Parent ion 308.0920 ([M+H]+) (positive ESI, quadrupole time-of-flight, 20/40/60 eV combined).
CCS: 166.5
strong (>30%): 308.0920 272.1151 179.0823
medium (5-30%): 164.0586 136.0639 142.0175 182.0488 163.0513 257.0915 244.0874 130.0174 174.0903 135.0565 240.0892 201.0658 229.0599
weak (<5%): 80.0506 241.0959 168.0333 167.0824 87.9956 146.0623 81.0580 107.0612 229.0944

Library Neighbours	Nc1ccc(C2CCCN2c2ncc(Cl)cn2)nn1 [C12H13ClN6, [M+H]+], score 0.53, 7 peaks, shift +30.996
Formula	C13H14ClN5O2
Precursor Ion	C13H15ClN5O2+
Groups	methoxy; pyrrolidine; pyrimidine; aryl chloride
Smiles	COc1cnc(C2CCCN2c2ncncc2Cl)[nH]c1=O
